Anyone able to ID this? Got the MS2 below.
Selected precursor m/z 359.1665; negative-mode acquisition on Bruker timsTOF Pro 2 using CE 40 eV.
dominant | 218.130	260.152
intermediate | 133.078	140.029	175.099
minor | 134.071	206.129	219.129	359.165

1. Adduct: [M-H]-
2. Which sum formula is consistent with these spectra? C17H24N6OS
3. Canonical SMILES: CC(C)NC(=O)c1cnn2c1CC(CNc1nc(C3CC3)ns1)CC2
